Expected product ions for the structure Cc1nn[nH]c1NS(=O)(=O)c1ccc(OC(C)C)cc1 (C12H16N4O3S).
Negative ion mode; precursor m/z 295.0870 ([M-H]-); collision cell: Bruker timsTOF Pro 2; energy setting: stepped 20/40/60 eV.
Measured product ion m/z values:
92.0272 202
108.0217 99
118.0291 37
135.0816 102 C9H11O-
155.9889 110
199.0437 617 C9H11O3S-
252.0330 70 C9H8N4O3S-
295.0873 999 C12H15N4O3S-
